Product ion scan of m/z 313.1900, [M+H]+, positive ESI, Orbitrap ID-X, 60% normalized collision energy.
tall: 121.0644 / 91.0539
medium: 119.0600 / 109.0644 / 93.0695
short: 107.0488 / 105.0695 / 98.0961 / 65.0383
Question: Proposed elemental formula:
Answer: C19H24N2O2
Question: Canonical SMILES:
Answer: COc1ccccc1CN1CCCC(COc2ccncc2)C1
